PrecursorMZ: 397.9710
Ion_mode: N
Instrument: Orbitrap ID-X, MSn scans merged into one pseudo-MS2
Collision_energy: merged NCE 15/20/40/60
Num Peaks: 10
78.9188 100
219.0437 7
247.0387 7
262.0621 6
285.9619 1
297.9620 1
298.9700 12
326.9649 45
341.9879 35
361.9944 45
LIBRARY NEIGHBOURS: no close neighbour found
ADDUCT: [M+Cl]-
NEUTRAL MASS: 363.0019
FORMULA: C15H11BrFN3O2
FRAGMENTS: 361.9944 C15H10BrFN3O2-; 341.9879 C15H9BrN3O2-; 326.9649 C14H6BrN3O2-; 247.0387 C14H5N3O2-; 78.9188 Br-
SMILES: COc1cc2c(Nc3ccc(Br)cc3F)ncnc2cc1O
